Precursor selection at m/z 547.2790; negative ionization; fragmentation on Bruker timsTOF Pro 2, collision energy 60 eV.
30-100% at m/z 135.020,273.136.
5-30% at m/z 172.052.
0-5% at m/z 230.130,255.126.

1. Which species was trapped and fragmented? [2M-H]-
2. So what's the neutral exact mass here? 274.1430
3. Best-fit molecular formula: C14H18N4O2
4. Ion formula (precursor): C28H35N8O4-
5. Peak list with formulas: 273.136 C14H17N4O2-, 135.020 C6H3N2O2-
6. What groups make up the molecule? amide, pyridine, pyrazole
7. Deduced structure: Cn1cc(C(=O)Nc2ccncc2O)c(C(C)(C)C)n1
8. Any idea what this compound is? 3-tert-butyl-N-(3-hydroxypyridin-4-yl)-1-methyl-1H-pyrazole-4-carboxamide
